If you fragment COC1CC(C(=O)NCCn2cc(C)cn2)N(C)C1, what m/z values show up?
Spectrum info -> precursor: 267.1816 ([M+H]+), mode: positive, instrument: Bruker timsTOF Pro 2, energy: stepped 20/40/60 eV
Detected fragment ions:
strong (>30%): 82.0661 114.0921
medium (5-30%): 67.0426 267.1824
CCS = 161.5
